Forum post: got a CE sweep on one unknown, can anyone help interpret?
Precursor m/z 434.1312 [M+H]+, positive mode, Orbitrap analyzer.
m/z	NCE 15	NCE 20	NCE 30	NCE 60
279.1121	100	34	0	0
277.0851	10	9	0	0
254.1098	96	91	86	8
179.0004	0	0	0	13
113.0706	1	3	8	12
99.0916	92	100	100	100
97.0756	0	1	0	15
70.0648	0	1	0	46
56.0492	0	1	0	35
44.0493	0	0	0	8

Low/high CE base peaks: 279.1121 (C12H16ClN6+) / 99.0916 (C5H11N2+).
{"fragments": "279.1121 C12H16ClN6+, 254.1098 C12H14F2N3O+, 113.0706 C5H9N2O+, 99.0916 C5H11N2+, 97.0756 C5H9N2+, 70.0648 C4H8N+, 56.0492 C3H6N+", "formula": "C19H18ClF2N7O", "smiles": "c1ccc(F)c(NC(=O)N2CCN(Cc3nnnn3-c3ccc(Cl)cc3)CC2)c1F"}
